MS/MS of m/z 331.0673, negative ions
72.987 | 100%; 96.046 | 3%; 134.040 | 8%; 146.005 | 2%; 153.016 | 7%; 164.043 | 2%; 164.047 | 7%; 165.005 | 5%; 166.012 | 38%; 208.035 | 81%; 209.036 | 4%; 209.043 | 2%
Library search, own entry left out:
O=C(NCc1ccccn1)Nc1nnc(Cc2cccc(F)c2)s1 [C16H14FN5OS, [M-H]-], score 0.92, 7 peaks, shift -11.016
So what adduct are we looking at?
[M-H]-
Possible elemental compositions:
C7H15ClF2N8OS (-0.1 ppm), C15H13FN4O2S (+0.8 ppm), C9H16Cl2F2N6O (+4.5 ppm), C10H20O10S (-9.5 ppm); 87 CHNOPSFCl formulas within 10 ppm
Proposed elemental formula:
C15H13FN4O2S
Canonical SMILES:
O=C(NCc1ccco1)Nc1nnc(Cc2ccc(F)cc2)s1
Any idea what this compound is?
3-{5-[(4-fluorophenyl)methyl]-1,3,4-thiadiazol-2-yl}-1-[(furan-2-yl)methyl]urea
Which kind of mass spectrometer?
Bruker timsTOF Pro 2
Energy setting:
40 eV
CCS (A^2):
183.6
